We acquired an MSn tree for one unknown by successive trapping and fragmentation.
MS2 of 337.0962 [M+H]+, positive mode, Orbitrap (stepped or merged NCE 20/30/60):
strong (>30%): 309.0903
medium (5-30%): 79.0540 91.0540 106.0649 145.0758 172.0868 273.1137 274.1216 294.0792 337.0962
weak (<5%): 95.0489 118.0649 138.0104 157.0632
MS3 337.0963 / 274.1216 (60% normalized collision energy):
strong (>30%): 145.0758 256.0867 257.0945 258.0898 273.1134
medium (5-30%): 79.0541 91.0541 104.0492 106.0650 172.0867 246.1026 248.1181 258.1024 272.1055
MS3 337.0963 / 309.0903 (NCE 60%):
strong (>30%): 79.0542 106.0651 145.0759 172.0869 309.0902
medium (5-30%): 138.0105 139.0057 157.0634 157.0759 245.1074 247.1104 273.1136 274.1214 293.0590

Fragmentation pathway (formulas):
C17H14ClN6+, minus N2 gives C17H14ClN4+
Q: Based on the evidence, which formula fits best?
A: C17H13ClN6
Q: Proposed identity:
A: 5-[1-(4-chlorophenyl)-1H-pyrazol-4-yl]-1-(4-methylphenyl)-1H-tetraazole
Q: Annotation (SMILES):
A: Cc1ccc(-n2nnnc2-c2cnn(-c3ccc(Cl)cc3)c2)cc1
